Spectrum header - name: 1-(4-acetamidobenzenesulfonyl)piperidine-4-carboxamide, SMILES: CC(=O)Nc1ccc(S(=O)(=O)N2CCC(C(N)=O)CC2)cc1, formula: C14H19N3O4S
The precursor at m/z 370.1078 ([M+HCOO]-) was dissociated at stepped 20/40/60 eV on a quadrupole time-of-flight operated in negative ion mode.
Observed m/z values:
91.044(3)
118.032(2)
133.050(7)
133.053(49)
134.022(2)
134.026(6)
134.062(11)
149.049(11)
156.012(5)
171.021(4)
171.026(3)
198.020(2)
198.023(11)
198.029(3)
213.028(2)
213.033(5)
282.094(46)
324.103(100)
